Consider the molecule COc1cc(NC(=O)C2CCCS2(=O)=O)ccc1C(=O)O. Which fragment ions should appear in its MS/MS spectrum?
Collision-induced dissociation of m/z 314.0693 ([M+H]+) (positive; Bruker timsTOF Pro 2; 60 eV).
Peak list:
176.0346 / 4
151.0396 / 16
150.0555 / 100
136.0157 / 2
135.0322 / 12
133.0162 / 5
122.0602 / 2
120.0451 / 11
108.0210 / 8
107.0372 / 36
94.0657 / 5
93.0336 / 2
92.0502 / 13
79.0427 / 8
77.0391 / 3
CCS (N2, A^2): 172.3
